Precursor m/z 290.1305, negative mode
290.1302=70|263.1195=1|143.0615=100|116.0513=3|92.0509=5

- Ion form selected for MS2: [M-H]-
- Mass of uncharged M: 291.1372
- Elemental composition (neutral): C18H17N3O
- Main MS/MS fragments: 143.0615 C9H7N2-; 116.0513 C8H6N-; 92.0509 C6H6N-
- Does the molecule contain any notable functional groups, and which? amide, benzene ring, pyrazole
- Which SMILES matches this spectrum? CCc1ccccc1NC(=O)c1cnn(-c2ccccc2)c1
- Which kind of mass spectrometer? Bruker timsTOF Pro 2
- Energy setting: 20 eV
- CCS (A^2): 175.4
